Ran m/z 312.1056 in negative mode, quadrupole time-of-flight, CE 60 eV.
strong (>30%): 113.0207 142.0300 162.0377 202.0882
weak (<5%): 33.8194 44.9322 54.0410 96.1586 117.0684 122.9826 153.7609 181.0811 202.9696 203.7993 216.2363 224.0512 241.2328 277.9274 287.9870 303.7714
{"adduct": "[M-H]-", "candidate_formulas": "C15H17F2NO4 (+1.0 ppm), C18H19NO2S (-2.5 ppm), C12H17FN5O2P (+7.9 ppm), C21H15NO2 (+8.3 ppm), C8H20FN7OS2 (-8.3 ppm); 41 CHNOPSFCl formulas within 10 ppm", "formula": "C15H17F2NO4", "fragments": "113.0207 C6H3F2-", "rdbe": "7", "smiles": "O=C(O)CC1COCCN1C(=O)CCc1cccc(F)c1F"}
